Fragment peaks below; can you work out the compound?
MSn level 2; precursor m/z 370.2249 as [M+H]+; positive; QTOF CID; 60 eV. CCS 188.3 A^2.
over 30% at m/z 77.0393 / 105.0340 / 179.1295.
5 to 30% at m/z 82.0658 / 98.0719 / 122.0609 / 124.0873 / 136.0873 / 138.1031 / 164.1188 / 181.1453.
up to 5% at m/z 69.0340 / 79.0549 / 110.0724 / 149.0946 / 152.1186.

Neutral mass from [M+H]+: 370.2249 - 1.0073 = 369.2176 Da.
We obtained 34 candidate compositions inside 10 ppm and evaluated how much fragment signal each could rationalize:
C20H27N5O2 +3.1 ppm, 100%
C15H28ClN9 +5.4 ppm, 100%
C19H31NO6 +6.7 ppm, 100%
On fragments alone C20H27N5O2 and C15H28ClN9 are a draw. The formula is C20H27N5O2 (+3.1 ppm, RDBE 10).
Subformula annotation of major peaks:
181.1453 C9H17N4+, loss of C11H11NO2
179.1295 C9H15N4+, loss of C11H13NO2
164.1188 C9H14N3+, loss of C11H14N2O2
138.1031 C7H12N3+, loss of C13H16N2O2
124.0873 C6H10N3+, loss of C14H18N2O2
105.0340 C7H5O+, loss of C13H23N5O; benzoyl
77.0393 C6H5+, loss of C14H23N5O2; phenyl
Pieces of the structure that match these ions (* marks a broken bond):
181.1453 *N1CCC(c2n[nH]c(CC)n2)CC1
179.1295 *N1CCC(c2n[nH]c(CC)n2)CC1
164.1188 *CCC(CC*)c1n[nH]c(CC)n1
105.0340 *C(=O)c1ccccc1
Identified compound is N-{4-[4-(5-ethyl-1H-1,2,4-triazol-3-yl)piperidin-1-yl]-4-oxobutan-2-yl}benzamide; C20H27N5O2; CCc1nc(C2CCN(C(=O)CC(C)NC(=O)c3ccccc3)CC2)n[nH]1
